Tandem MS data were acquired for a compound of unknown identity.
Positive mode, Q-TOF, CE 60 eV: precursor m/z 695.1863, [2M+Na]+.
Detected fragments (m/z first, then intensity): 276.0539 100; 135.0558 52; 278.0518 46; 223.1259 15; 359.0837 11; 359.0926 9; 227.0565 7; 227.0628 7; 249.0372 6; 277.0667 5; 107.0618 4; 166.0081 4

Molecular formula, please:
C15H17ClN4O3
Canonical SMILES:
O=C(NCCO)c1ccc(NCc2noc(C3CC3)n2)cc1Cl
